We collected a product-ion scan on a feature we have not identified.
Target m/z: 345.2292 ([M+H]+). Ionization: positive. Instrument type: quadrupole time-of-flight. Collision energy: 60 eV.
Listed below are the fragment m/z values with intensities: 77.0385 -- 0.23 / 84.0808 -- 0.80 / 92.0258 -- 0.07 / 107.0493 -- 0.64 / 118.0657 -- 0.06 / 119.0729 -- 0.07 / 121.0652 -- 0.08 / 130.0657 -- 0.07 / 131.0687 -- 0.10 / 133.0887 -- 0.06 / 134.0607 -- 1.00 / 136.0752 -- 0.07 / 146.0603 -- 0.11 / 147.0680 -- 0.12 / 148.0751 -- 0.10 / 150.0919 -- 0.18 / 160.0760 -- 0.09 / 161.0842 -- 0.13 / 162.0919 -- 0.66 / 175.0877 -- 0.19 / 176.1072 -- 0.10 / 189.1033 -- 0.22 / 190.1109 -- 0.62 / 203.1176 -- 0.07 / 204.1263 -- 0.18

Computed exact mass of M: 344.2212. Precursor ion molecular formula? C19H29N4O2+. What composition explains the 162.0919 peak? C10H12NO+. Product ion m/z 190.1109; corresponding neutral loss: C8H15N2O. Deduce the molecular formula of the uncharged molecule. C19H28N4O2. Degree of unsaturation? 8. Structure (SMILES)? COc1cccc(N2CCN(C(C)c3nnc(CC(C)C)o3)CC2)c1. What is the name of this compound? 1-(3-methoxyphenyl)-4-{1-[5-(2-methylpropyl)-1,3,4-oxadiazol-2-yl]ethyl}piperazine.
